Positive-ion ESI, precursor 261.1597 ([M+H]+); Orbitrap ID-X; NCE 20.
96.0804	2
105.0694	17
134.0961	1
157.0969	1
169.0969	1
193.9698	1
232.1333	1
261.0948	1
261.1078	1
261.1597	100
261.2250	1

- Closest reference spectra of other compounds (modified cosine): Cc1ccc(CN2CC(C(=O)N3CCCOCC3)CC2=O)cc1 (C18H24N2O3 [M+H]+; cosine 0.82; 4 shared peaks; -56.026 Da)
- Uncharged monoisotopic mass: 260.1525
- Composition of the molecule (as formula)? C15H20N2O2
- SMILES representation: O=C1NCC2(CCN(CCc3ccccc3)CC2)O1
- Proposed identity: fenspiride
